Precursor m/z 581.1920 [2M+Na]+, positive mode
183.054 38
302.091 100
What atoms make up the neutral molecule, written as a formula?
C16H13N3O2
Assigned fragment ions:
302.091 C16H13N3NaO2+
Which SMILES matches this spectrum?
O=C(Cc1ccccc1)Nc1nonc1-c1ccccc1
MS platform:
Bruker timsTOF Pro 2
Which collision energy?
40 eV
CCS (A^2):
241.8
